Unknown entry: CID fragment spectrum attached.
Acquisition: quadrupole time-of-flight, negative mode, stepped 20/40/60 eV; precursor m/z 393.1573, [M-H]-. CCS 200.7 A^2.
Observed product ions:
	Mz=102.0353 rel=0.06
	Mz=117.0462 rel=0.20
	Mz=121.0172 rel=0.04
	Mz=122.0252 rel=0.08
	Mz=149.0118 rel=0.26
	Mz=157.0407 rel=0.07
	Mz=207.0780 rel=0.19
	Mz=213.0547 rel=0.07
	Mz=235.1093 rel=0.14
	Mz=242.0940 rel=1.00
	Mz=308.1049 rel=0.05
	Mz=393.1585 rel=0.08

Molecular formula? C21H22N4O4
Candidate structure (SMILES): c1c(NC(=O)CN(CC)C(=O)CNc2ccc(C#N)cc2)ccc2c1OCCO2
Compound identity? 2-[(4-cyanophenyl)amino]-N-{[(2,3-dihydro-1,4-benzodioxin-6-yl)carbamoyl]methyl}-N-ethylacetamide
